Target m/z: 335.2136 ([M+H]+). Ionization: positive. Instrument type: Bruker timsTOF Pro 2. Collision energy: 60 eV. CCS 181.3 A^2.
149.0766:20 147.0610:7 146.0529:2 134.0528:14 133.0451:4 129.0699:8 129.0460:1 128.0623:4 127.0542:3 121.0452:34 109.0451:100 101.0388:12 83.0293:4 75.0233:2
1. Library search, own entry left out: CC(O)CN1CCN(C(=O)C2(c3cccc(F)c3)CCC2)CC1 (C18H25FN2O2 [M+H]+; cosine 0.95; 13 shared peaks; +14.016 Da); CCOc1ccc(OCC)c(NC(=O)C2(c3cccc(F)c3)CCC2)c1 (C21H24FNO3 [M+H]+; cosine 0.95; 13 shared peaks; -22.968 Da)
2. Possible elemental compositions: C16H28F2N2O3 (-1.4 ppm), C19H27FN2O2 (+2.0 ppm), C14H28ClFN6 (+4.6 ppm), C14H27F5N2O (+5.9 ppm); 20 CHNOPSFCl formulas within 10 ppm
3. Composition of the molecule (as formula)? C19H27FN2O2
4. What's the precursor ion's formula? C19H28FN2O2+
5. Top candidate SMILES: CC(C)(O)CN1CCN(C(=O)C2(c3cccc(F)c3)CCC2)CC1
